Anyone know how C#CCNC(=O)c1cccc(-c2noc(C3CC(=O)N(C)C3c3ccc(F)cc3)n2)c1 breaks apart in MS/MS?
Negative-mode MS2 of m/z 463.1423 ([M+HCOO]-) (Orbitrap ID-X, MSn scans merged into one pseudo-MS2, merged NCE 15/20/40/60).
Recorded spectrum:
strong (>30%): 44.998 417.137 [C23H18FN4O3-]
medium (5-30%): 41.998 [CNO-] 122.011 [C5H2N2O2-] 183.043 183.056 [C11H7N2O-] 196.051 [C11H6N3O-] 198.067 [C11H8N3O-] 205.078 [C11H10FN2O-] 260.084 [C13H11FN3O2-] 278.086 [C17H11FN2O-] 291.094 332.085 360.115 [C21H15FN3O2-]
weak (<5%): 116.038 [C7H4N2-] 133.046 [C9H6F-] 233.073 [C12H10FN2O2-] 279.094
